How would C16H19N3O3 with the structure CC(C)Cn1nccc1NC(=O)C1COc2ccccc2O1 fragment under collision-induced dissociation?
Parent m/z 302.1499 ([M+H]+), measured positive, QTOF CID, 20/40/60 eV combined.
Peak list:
77.0389;73 = C6H5+
79.0545;41 = C6H7+
81.0335;26 = C5H5O+
84.0560;497 = C3H6N3+
94.0403;108 = C4H4N3+
96.0559;39 = C4H6N3+
107.0496;125 = C7H7O+
109.0284;27 = C6H5O2+
109.0632;25 = C7H9O+
110.0353;56 = C4H4N3O+
120.0561;469 = C6H6N3+
135.0446;663 = C8H7O2+
138.0667;256 = C6H8N3O+
228.0770;42 = C12H10N3O2+
246.0880;863 = C12H12N3O3+
302.1506;1000 = C16H20N3O3+
Collision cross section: 165.8
